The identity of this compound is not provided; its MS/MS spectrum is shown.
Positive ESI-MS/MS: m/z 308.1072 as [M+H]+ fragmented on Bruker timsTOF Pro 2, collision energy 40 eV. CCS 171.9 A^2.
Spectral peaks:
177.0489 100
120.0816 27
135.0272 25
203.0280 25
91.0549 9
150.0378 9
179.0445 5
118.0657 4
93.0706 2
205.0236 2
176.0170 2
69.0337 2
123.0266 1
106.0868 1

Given [M+H]+, one obtains M = 308.1072 - 1.0073 = 307.0999 Da.
Accurate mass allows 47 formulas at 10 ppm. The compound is C14H17N3O3S (+2.8 ppm, 8 rings plus double bonds).
Going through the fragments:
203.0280 C10H7N2OS+, loss of C4H11NO2
177.0489 C9H9N2S+, loss of C5H9NO3
Annotation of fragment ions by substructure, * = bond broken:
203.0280 *C(=O)Nc1ncc(-c2ccccc2)s1
177.0489 *Nc1ncc(-c2ccccc2)s1
These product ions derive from CC(CO)(CO)NC(=O)Nc1ncc(-c2ccccc2)s1, molecular formula C14H17N3O3S.
